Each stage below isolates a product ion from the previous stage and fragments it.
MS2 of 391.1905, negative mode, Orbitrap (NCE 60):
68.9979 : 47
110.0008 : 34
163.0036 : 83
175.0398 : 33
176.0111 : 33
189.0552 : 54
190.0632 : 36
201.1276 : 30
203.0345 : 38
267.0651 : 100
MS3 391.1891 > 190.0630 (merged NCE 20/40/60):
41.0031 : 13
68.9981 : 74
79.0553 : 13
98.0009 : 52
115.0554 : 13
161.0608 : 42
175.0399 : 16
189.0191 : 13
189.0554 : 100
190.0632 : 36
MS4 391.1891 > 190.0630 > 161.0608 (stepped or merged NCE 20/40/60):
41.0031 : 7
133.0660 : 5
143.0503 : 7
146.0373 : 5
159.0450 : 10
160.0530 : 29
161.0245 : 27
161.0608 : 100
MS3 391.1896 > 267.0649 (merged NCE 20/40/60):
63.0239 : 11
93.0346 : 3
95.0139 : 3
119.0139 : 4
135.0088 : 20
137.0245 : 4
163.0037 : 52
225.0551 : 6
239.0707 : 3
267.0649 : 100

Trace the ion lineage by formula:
C25H27O4- -(C14H17O)-> C11H10O3- -(CHO)-> C10H9O2-
C25H27O4- -(C9H16)-> C16H11O4-
1. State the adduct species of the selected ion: [M-H]-
2. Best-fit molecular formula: C25H28O4
3. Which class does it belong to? Flavans
4. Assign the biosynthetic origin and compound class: Shikimates and Phenylpropanoids > Flavonoids
5. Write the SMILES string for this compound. CC(C)=CCCC(C)=CCc1c(O)cc(O)c2c1OC(c1ccccc1)CC2=O
6. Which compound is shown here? 8-[(2E)-3,7-dimethylocta-2,6-dienyl]-5,7-dihydroxy-2-phenyl-2,3-dihydrochromen-4-one
7. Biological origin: Helichrysum hyphocephalum, Boesenbergia rotunda
